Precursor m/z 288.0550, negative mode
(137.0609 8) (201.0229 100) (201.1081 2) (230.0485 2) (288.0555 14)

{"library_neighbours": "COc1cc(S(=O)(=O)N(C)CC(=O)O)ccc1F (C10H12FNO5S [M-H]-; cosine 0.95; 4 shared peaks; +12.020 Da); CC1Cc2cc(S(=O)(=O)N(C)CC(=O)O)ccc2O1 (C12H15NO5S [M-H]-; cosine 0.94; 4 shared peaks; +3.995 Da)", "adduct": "[M-H]-", "candidate_formulas": "C11H15NO6S (+0.9 ppm), C13H17Cl2NO2 (-4.7 ppm), C7H14F3N5S2 (-6.9 ppm), C7H6F3N9O (-8.5 ppm), C10H16N3O3PS (-9.4 ppm); 46 CHNOPSFCl formulas within 10 ppm", "formula": "C11H15NO6S", "fragments": "201.0229 C8H9O4S-, 137.0609 C8H9O2-", "smiles": "COc1cc(OC)cc(S(=O)(=O)N(C)CC(=O)O)c1", "instrument": "Bruker timsTOF Pro 2", "collision_energy": "20 eV", "ccs": "163.3"}
